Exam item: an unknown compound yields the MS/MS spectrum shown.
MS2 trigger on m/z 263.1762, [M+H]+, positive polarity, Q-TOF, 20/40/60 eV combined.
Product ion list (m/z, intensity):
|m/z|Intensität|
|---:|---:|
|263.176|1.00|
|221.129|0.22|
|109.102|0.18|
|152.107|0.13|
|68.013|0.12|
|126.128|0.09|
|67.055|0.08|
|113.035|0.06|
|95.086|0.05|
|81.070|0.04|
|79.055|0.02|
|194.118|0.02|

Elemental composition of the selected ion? C15H23N2O2+. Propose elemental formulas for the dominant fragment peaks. 221.129 C12H17N2O2+; 152.107 C9H14NO+; 109.102 C8H13+. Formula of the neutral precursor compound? C15H22N2O2. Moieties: amide, pyrrolidine. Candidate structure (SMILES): C1CCCC2CN(C(=O)c3cc(C(C)C)no3)CC12.
